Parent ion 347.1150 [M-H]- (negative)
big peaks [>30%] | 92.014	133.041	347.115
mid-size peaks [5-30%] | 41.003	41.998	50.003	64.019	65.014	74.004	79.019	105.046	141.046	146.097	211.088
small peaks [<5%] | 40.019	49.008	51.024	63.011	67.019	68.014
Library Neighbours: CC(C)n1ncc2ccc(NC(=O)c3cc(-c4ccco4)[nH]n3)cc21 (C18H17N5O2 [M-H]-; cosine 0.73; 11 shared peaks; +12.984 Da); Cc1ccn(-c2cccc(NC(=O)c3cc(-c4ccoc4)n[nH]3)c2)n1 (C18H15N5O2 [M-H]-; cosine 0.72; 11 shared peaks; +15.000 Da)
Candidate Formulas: C19H16N4O3 (+0.1 ppm), C15H21FO8 (+0.7 ppm), C12H22ClN6O2P (-2.2 ppm); 42 CHNOPSFCl formulas within 5 ppm
Formula: C19H16N4O3
Precursor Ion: C19H15N4O3-
Smiles: Cc1nc(-c2cccc(NC(=O)c3cc(-c4ccco4)[nH]n3)c2)oc1C
Instrument: Orbitrap ID-X, MSn scans merged into one pseudo-MS2
Collision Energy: NCE 20/30/40/45/60 merged
